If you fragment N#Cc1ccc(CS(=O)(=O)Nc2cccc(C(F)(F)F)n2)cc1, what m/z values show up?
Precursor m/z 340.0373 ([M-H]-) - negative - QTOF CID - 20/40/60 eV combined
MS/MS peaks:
91.0297 [13] C5H3N2-
102.0343 [9] C7H4N-
146.0244 [4]
159.0175 [23] C6H2F3N2-
160.0252 [23]
161.0327 [11] C6H4F3N2-
177.9964 [6] C8H4NO2S-
223.9867 [9] C6H3F3N2O2S-
261.0647 [4]
276.0749 [7]
340.0384 [100] C14H9F3N3O2S-
